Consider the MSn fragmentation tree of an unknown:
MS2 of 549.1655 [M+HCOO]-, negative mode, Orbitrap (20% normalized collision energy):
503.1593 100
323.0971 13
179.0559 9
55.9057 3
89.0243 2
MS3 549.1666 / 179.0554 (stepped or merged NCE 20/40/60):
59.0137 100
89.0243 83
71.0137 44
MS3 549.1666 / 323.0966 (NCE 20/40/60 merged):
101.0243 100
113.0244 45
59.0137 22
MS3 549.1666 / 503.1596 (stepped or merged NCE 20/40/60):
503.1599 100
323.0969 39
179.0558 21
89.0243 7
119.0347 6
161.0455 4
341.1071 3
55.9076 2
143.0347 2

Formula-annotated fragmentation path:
C19H33O18-, minus C13H22O12 gives C6H11O6-
C19H33O18-, minus C7H14O8 gives C12H19O10-
C19H33O18-, minus CH2O2 gives C18H31O16-
Give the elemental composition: C18H32O16. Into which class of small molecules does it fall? Carbohydrates and carbohydrate conjugates. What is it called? Melezitose. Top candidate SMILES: OCC1OC(OC2C(O)C(CO)OC2(CO)OC2OC(CO)C(O)C(O)C2O)C(O)C(O)C1O.
